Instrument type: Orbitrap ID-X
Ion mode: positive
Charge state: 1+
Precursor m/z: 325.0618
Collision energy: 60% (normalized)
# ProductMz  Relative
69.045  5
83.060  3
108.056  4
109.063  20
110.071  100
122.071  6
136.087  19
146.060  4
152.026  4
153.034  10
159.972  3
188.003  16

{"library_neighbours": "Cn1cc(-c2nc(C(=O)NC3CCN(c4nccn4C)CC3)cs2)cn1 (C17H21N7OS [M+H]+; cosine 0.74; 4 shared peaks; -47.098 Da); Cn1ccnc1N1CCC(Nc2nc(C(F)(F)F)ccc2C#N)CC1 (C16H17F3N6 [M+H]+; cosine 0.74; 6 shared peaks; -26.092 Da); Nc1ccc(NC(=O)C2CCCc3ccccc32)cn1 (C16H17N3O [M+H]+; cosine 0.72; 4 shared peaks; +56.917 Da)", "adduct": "[M+H]+", "candidate_formulas": "C14H14Cl2N4O (+0.2 ppm), C13H14ClN4O2P (+0.7 ppm), C8H19F2N2O3PS2 (+0.8 ppm); 51 CHNOPSFCl formulas within 5 ppm", "formula": "C14H14Cl2N4O", "fragments": "136.087 C7H10N3+, 110.071 C5H8N3+, 109.063 C5H7N3+", "rdbe": "9", "smiles": "CC(C(=O)Nc1cc(Cl)ccc1Cl)N1CCn2ccnc21"}
